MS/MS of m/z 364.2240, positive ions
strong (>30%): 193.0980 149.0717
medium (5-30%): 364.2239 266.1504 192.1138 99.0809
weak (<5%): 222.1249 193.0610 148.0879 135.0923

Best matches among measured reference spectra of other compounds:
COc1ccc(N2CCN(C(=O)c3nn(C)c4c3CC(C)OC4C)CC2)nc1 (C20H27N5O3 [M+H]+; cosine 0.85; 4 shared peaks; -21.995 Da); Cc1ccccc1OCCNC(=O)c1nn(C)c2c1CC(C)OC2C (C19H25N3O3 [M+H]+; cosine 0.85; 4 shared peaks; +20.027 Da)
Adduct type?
[M+H]+
What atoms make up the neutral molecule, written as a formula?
C19H29N3O4
Fragment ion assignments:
266.1504 C13H20N3O3+, 193.0980 C10H13N2O2+, 192.1138 C10H14N3O+, 149.0717 C8H9N2O+, 99.0809 C6H11O+
Neutral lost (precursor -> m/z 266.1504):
C6H10O
Structure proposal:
n1(C)nc(C(=O)N(CC2CCOCC2)C2COC2)c2c1C(C)OC(C)C2
Instrument:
Bruker timsTOF Pro 2
Which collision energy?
40 eV
CCS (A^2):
191.1
